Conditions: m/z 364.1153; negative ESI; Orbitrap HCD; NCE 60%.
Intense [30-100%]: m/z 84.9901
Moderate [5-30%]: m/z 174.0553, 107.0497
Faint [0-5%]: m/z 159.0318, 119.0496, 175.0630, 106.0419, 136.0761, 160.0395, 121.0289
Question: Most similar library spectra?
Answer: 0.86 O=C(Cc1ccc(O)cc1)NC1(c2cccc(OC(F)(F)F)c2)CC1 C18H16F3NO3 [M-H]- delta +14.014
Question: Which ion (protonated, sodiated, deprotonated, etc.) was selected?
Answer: [M-H]-
Question: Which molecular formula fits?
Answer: C19H18F3NO3
Question: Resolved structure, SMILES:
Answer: CN(Cc1cccc(O)c1)C(=O)C1CC1c1ccccc1OC(F)(F)F
